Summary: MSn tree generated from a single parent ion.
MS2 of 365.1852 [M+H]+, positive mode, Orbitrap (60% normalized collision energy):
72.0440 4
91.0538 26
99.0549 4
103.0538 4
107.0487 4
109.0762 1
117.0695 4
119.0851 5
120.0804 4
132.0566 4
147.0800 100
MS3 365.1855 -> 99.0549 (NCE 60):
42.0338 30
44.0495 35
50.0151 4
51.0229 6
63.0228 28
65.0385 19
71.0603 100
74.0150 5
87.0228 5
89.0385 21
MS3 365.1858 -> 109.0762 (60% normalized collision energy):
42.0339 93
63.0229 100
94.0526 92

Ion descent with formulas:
C22H25N2O3+ -(C18H18O2)-> C4H7N2O+
C22H25N2O3+ -(C16H16O3)-> C6H9N2+
Formula: C22H24N2O3
Name: 4-(6-methoxy-2,3-dihydro-1H-indene-1-carbonyl)-3-(2-methylphenyl)piperazin-2-one
Smiles: O(C)c1ccc2c(c1)C(C(=O)N1CCNC(=O)C1c1ccccc1C)CC2
